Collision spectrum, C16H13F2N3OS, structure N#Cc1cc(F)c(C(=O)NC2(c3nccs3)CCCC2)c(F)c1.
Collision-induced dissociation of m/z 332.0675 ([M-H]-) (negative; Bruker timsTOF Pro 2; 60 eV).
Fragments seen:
medium (5-30%): m/z 98.004 [C7N-], 138.016 [C7H2F2N-]
strong (above 30% of base peak): m/z 118.010 [C7HFN-]
